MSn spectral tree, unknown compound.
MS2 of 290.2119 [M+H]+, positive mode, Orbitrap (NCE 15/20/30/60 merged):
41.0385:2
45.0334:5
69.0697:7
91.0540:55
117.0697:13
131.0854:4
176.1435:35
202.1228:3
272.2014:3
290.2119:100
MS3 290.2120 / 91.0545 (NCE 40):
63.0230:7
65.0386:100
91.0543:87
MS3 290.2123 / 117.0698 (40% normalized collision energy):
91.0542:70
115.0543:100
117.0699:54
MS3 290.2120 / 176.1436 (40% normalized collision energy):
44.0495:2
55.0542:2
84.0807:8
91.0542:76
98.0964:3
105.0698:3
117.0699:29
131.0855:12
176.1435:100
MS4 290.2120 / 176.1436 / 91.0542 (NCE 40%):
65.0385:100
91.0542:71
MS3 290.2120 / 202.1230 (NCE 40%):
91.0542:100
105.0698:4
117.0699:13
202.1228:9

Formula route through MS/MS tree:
C18H28NO2+, minus C11H21NO2 gives C7H7+
C18H28NO2+, minus C9H19NO2 gives C9H9+
C18H28NO2+, minus C6H10O2 gives C12H18N+, minus C5H11N gives C7H7+
C18H28NO2+, minus C5H12O gives C13H16NO+
1. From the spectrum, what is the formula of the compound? C18H27NO2
2. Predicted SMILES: CC(C)C(O)CC(=O)N1CCC(Cc2ccccc2)CC1
